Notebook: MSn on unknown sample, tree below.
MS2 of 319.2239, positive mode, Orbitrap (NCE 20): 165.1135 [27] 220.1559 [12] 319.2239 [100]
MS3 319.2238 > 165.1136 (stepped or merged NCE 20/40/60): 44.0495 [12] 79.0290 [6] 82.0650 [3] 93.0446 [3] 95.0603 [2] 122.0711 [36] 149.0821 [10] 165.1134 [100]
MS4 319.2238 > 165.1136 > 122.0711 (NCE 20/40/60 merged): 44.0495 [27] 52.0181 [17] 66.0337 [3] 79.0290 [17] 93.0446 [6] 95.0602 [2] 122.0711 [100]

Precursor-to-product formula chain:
C16H27N6O+ -(C8H14N2O)-> C8H13N4+ -(C2H5N)-> C6H8N3+
{"adduct": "[M+H]+", "formula": "C16H26N6O", "smiles": "CN(C)c1ccc(N2CCN(CC(=O)N3CCCC3)CC2)nn1"}
